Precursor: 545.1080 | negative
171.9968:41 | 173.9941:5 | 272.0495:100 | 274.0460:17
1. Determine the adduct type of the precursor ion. [2M-H]-
2. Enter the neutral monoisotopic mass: 273.0568
3. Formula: C12H13ClFNO3
4. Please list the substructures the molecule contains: carboxylic acid; amide; benzene ring; aryl fluoride; aryl chloride
5. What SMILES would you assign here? C(=O)(NC(C)C(C)C(=O)O)c1ccc(F)c(Cl)c1
6. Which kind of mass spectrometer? Bruker timsTOF Pro 2
7. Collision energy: 40 eV
8. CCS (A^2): 235.6
